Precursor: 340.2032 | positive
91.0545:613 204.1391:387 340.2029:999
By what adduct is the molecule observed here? [M+H]+. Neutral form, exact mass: 339.1947. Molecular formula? C20H25N3O2. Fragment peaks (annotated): 204.1391 C13H18NO+; 91.0545 C7H7+. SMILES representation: Cc1ccc(C(=O)NC2CN(Cc3ccccc3)CCC2CO)nc1. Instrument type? Bruker timsTOF Pro 2. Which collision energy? 20/40/60 eV combined.
